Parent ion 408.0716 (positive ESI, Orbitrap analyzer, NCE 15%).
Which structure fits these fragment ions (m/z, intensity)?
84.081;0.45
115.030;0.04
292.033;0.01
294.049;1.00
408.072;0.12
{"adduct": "[M+H]+", "formula": "C18H19BrFN3O2", "precursor_ion": "C18H20BrFN3O2+", "smiles": "O=C(CCc1ccccc1Br)N1CCC(Oc2ncc(F)cn2)CC1"}
